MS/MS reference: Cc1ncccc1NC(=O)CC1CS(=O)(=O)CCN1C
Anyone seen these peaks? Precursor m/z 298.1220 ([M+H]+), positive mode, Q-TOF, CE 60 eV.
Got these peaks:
moz:109.0768 ab:100 assignment:C6H9N2+, moz:82.0658 ab:24 assignment:C5H8N+, moz:108.0689 ab:14 assignment:C6H8N2+, moz:135.0563 ab:13 assignment:C7H7N2O+, moz:148.0435 ab:11 assignment:C5H10NO2S+, moz:133.0766 ab:8 assignment:C8H9N2+, moz:110.0608 ab:7 assignment:C6H8NO+, moz:92.0503 ab:7 assignment:C6H6N+, moz:107.0614 ab:7 assignment:C6H7N2+, moz:93.0497 ab:6, moz:151.0871 ab:4 assignment:C8H11N2O+, moz:80.0503 ab:4 assignment:C5H6N+
